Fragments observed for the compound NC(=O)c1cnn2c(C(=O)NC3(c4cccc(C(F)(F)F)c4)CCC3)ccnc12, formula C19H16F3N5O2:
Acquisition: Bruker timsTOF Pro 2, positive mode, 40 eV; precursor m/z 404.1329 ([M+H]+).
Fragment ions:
118.0409 | 3 / 119.0247 | 4 / 146.0359 | 61 / 160.0517 | 15 / 189.0418 | 100 "C8H5N4O2+" / 207.0521 | 2
331.0811 | 32 "C16H10F3N4O+" / 349.0912 | 2 / 387.1072 | 29 "C19H14F3N4O2+"
Collision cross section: 196.9
